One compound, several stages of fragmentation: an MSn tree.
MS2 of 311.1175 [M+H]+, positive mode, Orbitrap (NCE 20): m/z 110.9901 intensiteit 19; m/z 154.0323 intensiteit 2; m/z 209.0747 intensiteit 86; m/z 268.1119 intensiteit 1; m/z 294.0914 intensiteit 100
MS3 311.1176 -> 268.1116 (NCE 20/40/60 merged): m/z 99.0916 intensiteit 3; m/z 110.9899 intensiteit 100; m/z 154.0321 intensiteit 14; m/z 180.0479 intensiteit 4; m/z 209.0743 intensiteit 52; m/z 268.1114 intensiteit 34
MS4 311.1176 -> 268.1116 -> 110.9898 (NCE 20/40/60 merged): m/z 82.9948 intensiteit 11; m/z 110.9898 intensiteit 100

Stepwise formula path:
C13H19N4O3S+ -(CHNO)-> C12H18N3O2S+ -(C7H15N3O)-> C5H3OS+
{"formula": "C13H18N4O3S", "smiles": "NC(=O)NC(=O)CCN1CCN(C(=O)c2ccsc2)CC1"}
